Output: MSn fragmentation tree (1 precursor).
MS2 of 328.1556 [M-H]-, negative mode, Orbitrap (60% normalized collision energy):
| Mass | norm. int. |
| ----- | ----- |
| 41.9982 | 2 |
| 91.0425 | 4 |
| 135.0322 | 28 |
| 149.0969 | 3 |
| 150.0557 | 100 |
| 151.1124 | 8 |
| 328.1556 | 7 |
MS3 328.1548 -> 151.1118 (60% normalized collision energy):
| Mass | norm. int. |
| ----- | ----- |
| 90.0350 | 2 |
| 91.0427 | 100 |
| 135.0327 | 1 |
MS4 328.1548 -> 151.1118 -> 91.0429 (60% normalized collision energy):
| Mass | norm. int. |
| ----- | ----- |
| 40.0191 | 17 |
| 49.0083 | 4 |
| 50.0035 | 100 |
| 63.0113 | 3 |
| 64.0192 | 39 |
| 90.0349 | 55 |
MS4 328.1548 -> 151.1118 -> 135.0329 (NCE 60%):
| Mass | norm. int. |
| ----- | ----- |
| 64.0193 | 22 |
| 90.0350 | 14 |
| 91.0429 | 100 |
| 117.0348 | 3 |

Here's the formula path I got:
C19H22NO4- -(C9H7NO3)-> C10H15O-
Question: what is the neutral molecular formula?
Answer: C19H23NO4
Question: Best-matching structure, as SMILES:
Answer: COC(=O)c1ccc(NC(=O)C23CCC(C)(C(=O)C2)C3(C)C)cc1
